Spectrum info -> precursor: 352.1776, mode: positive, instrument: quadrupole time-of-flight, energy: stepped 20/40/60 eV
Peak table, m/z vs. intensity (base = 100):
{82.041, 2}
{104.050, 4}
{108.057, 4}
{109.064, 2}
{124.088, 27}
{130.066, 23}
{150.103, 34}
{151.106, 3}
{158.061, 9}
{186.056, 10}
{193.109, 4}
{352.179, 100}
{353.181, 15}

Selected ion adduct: [M+H]+. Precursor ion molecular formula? C19H22N5O2+. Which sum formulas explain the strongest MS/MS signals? 186.056 C11H8NO2+, 158.061 C10H8NO+, 150.103 C8H12N3+, 130.066 C9H8N+, 124.088 C6H10N3+. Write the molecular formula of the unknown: C19H21N5O2. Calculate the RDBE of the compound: 12. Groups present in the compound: amide, benzene ring. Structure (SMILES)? Cc1nc(-c2ccccc2)oc1C(=O)NC(C)c1nnc2n1CCCC2.
